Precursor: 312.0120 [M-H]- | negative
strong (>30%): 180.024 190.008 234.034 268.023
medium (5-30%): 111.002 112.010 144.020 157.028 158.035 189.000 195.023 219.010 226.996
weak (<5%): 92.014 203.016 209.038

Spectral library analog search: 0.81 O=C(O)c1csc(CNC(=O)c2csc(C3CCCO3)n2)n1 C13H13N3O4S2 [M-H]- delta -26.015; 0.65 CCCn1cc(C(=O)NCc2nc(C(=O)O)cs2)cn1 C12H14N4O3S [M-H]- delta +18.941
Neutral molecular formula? C11H11N3O4S2
Sum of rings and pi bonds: 8
Predicted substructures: carboxylic acid, amide, methoxy, thiazole
Compound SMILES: COCc1nc(C(=O)NCc2nc(C(=O)O)cs2)cs1
Instrument: Bruker timsTOF Pro 2
CE: 20/40/60 eV combined
Collision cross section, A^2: 173.9
